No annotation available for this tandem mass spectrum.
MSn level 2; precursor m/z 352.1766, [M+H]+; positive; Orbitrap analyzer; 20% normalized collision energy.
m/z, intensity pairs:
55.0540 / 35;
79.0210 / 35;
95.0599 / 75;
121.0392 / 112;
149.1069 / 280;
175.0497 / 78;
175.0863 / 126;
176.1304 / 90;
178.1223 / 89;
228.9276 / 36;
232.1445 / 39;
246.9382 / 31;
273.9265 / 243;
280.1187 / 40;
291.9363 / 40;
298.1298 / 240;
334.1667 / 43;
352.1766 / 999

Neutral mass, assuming [M+H]+: 352.1766 - 1.0073 = 351.1693 Da.
Candidates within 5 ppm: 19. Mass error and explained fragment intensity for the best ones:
C19H21N5O2 -0.6 ppm, 76%
C10H23FN9O2P -0.9 ppm, 64%
C16H25ClF3N3 +1.2 ppm, 62%
C11H25N7O4S +1.3 ppm, 62%
C14H22ClN9 +1.9 ppm, 67%
m/z 334.1667 -> C19H20N5O+ (from C19H21N5O2); no match within C14H22ClN9.
Formula C19H21N5O2 matches the most product ion signal (-0.6 ppm, 12 rings plus double bonds).
Explained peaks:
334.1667 C19H20N5O+, loss of water (H2O)
298.1298 C15H16N5O2+, loss of C4H6
280.1187 C15H14N5O+, loss of C4H8O
175.0863 C10H11N2O+, loss of C9H11N3O
175.0497 C9H7N2O2+, loss of C10H15N3
149.1069 C9H13N2+, loss of C10H9N3O2
121.0392 C6H5N2O+, loss of C13H17N3O
95.0599 C5H7N2+, loss of C14H15N3O2
55.0540 C4H7+, loss of C15H15N5O2
Spectrum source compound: Cc1ccc(-c2[nH]nc(NC(=O)c3ccc(NCC4CC4)nc3)c2C)o1, C19H21N5O2.
